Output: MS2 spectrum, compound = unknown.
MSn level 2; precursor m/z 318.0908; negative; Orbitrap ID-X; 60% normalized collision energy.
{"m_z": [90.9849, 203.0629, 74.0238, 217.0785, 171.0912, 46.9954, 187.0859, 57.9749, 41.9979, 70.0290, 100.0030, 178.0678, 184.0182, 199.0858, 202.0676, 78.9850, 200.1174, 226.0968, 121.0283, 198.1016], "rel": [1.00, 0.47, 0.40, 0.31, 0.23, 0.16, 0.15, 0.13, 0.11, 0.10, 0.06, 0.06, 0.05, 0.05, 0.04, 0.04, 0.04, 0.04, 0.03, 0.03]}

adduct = [M-H]-
formula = C15H17N3O3S
name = ({[(3-cyano-6,7,8,9-tetrahydro-5H-cyclohepta[b]pyridin-2-yl)sulfanyl]acetyl}amino)acetic acid
smiles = N#Cc1cc2c(nc1SCC(=O)NCC(=O)O)CCCCC2
